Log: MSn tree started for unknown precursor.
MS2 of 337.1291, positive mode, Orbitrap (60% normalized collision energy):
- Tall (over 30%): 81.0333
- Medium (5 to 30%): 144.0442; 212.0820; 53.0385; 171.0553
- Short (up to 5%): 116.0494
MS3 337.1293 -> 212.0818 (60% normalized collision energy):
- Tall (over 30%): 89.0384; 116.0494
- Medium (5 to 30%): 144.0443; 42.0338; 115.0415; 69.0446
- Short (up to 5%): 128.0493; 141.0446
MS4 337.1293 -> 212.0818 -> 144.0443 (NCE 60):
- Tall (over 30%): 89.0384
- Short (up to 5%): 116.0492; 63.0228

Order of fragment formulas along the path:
C18H17N4O3+ -(C6H7NO2)-> C12H10N3O+
ADDUCT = [M+H]+
FORMULA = C18H16N4O3
SMILES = Cc1nnc(-c2cc3ccccc3n2CC(=O)NCc2ccco2)o1
